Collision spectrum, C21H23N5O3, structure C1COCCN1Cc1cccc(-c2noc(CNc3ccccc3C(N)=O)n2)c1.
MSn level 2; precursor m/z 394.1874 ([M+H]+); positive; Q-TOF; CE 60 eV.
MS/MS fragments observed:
77.038  238 "C6H5+", 89.039  81 "C7H5+", 91.054  27 "C7H7+", 102.034  28 "C7H4N+", 104.050  137 "C7H6N+", 105.034  175 "C7H5O+", 116.050  397 "C8H6N+", 118.058  130, 119.037  39, 120.044  34 "C7H6NO+", 129.045  26 "C8H5N2+", 130.029  53 "C8H4NO+", 131.060  65 "C8H7N2+", 132.045  1000 "C8H6NO+", 145.040  80 "C8H5N2O+", 147.056  69 "C8H7N2O+", 219.087  25 "C10H11N4O2+", 234.101  26 "C15H12N3+", 261.090  45, 262.097  133 "C16H12N3O+"
